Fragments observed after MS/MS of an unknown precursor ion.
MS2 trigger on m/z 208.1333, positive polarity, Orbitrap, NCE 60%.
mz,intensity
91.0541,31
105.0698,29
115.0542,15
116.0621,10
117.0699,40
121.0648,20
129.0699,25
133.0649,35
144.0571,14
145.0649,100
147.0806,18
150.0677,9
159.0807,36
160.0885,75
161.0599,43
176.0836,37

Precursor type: [M+H]+
Which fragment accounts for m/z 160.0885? C11H12O+
List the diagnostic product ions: 121.0648 = methoxybenzyl, 91.0541 = benzyl/tropylium
Which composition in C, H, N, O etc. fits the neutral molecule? C12H17NO2
Degree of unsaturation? 5
Chemotaxonomic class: Organoheterocyclic compounds > Tetrahydroisoquinolines
Detected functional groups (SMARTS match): methoxy, secondary amine, benzene ring
Structure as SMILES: COc1cc2c(cc1OC)C(C)NCC2
What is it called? Salsolidine
